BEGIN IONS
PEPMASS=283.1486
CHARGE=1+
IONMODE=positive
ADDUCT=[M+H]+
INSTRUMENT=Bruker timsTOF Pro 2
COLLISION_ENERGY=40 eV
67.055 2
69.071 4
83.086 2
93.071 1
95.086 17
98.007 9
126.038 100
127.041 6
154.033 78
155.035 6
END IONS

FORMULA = C14H22N2O2S
NAME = N-(2,2-dimethyloxan-4-yl)-4-(1,3-thiazol-2-yl)butanamide
SMILES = CC1(C)CC(NC(=O)CCCc2nccs2)CCO1
